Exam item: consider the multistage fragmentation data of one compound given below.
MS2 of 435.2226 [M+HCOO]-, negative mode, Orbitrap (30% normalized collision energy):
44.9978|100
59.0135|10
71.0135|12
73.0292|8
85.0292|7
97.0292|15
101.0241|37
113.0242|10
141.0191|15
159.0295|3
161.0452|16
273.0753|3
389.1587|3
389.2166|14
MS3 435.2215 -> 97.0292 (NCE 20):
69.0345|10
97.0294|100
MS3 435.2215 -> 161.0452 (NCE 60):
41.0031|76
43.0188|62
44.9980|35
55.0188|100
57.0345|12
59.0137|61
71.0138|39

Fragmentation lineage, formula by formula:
C20H35O10- -(C15H30O8)-> C5H5O2-
C20H35O10- -(C14H26O5)-> C6H9O5-
{"formula": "C19H34O8", "smiles": "CC(O)C=CC1C(C)C(OC2OC(CO)C(O)C(O)C2O)C(O)CC1(C)C"}
